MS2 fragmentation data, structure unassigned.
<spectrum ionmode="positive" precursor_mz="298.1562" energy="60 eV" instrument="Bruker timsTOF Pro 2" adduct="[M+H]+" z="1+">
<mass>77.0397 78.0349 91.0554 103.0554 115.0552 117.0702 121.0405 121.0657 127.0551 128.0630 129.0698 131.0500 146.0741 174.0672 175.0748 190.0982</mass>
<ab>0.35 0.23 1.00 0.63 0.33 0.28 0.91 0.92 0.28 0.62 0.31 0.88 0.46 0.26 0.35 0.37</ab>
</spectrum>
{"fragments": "190.0982 C10H12N3O+; 146.0741 C8H8N3+; 131.0500 C9H7O+; 128.0630 C10H8+; 121.0657 C8H9O+; 121.0405 C6H5N2O+; 103.0554 C8H7+; 91.0554 C7H7+", "diagnostic_ions": "91.0554 = benzyl/tropylium, 77.0397 = phenyl", "formula": "C17H19N3O2", "rdbe": "10", "smiles": "COc1ccc(C2CCCN2c2cc(C(N)=O)ccn2)cc1"}
